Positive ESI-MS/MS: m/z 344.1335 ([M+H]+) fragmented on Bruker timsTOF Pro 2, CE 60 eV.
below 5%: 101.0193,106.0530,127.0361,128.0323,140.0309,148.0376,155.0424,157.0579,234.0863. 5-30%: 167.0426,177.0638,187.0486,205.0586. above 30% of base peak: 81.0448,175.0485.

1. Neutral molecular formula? C14H16F3N5O2
2. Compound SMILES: CN(Cc1c[nH]cn1)C(=O)Cn1nc(C(F)(F)F)c2c1CCOC2
